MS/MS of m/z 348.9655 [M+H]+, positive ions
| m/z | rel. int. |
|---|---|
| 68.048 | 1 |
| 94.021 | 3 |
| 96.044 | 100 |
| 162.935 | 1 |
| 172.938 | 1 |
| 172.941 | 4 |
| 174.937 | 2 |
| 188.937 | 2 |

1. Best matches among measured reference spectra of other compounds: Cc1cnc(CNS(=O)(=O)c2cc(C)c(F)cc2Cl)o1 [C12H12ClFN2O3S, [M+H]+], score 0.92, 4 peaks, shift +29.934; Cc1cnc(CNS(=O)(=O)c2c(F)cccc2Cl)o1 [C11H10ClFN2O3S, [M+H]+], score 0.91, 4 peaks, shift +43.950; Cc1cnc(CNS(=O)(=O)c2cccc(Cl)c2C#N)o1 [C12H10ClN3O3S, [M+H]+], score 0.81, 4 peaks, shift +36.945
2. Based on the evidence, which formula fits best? C11H10BrFN2O3S
3. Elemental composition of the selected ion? C11H11BrFN2O3S+
4. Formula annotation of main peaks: 96.044 C5H6NO+, 94.021 C6H3F+
5. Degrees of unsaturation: 7
6. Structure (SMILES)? O=S(=O)(NCc1ncc(C)o1)c1ccc(Br)cc1F
7. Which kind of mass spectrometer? Bruker timsTOF Pro 2
8. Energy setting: 60 eV
9. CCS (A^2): 164.8
